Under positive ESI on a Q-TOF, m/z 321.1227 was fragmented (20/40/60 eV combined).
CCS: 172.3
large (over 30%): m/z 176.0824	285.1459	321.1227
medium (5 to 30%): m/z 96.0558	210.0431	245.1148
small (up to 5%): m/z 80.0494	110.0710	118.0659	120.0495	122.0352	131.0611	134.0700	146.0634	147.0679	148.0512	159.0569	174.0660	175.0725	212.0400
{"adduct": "[M+H]+", "precursor_ion": "C14H18ClN6O+", "formula": "C14H17ClN6O", "smiles": "O=c1[nH]ncc(N2CCC(c3nncn3C3CC3)CC2)c1Cl"}
